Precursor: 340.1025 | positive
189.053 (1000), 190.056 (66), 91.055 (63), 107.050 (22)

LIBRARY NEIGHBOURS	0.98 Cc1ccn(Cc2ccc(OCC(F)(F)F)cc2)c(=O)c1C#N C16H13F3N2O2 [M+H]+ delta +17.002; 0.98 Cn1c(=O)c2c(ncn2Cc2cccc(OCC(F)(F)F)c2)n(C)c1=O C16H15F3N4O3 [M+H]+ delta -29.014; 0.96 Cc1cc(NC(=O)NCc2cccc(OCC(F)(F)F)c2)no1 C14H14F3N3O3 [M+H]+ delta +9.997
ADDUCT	[M+H]+
NEUTRAL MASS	339.0943
FORMULA	C14H12F3N5O2
SMILES	Cn1ncc2c(=O)n(Cc3cccc(OCC(F)(F)F)c3)nnc21
INSTRUMENT	Bruker timsTOF Pro 2
COLLISION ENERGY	40 eV
CCS	170.6
